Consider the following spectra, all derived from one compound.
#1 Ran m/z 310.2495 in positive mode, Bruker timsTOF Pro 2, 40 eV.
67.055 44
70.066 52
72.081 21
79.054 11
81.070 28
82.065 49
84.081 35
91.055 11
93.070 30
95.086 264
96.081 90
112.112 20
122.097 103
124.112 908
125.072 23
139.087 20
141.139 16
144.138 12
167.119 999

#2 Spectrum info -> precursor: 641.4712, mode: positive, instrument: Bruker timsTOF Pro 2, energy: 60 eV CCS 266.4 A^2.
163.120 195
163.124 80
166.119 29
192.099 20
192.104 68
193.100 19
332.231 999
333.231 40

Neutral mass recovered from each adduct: 309.2422 from 310.2495 as [M+H]+; 309.2410 from 641.4712 as [2M+Na]+.
Formula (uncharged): C17H31N3O2. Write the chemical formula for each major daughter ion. from the [2M+Na]+ precursor, 332.231 C17H31N3NaO2+; 192.104 C11H14NO2+; 163.124 C10H15N2+; 163.120 C8H16N2Na+. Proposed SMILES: COCCC1(CNC(=O)NC2CCN(C3CC3)CC2)CCC1. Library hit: 1-(1-cyclopropylpiperidin-4-yl)-3-{[1-(2-methoxyethyl)cyclobutyl]methyl}urea.
